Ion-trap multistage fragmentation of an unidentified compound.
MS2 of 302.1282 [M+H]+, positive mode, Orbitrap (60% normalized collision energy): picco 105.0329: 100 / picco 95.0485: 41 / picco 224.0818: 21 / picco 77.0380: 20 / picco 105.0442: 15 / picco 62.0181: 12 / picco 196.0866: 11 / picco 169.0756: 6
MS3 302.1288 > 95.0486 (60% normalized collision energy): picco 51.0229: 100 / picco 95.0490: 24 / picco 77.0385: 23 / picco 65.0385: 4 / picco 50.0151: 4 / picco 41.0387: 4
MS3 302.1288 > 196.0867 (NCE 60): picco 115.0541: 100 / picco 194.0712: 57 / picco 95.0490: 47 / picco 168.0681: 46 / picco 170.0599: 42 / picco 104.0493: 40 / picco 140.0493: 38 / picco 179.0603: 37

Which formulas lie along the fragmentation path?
C19H16N3O+ -(C7H6O)-> C12H10N3+
{"formula": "C19H15N3O", "smiles": "Cc1c(C#N)c(N)c(C(=O)c2ccccc2)n1-c1ccccc1"}
